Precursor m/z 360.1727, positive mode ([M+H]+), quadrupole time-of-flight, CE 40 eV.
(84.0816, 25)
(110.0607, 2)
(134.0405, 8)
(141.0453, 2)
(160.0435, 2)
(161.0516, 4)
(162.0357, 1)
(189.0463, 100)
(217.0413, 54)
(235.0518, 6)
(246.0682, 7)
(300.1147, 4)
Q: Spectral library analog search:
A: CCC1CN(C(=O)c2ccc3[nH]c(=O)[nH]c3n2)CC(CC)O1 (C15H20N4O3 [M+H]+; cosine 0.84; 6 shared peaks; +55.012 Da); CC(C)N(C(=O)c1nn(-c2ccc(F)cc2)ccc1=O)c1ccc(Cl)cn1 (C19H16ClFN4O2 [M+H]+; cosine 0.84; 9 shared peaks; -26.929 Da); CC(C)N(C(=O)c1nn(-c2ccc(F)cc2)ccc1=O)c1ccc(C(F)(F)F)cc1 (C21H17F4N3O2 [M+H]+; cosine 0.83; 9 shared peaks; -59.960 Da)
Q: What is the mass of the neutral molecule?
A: 359.1645
Q: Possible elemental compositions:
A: C19H22FN3O3 (+2.5 ppm), C11H27ClFN7OS (-4.5 ppm), C14H22F5N3O2 (+6.1 ppm), C9H26ClN9O2S (+9.9 ppm); 65 CHNOPSFCl formulas within 10 ppm
Q: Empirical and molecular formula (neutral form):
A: C19H22FN3O3
Q: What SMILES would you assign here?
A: CC(C)OC1CCCN(C(=O)c2nn(-c3ccc(F)cc3)ccc2=O)C1
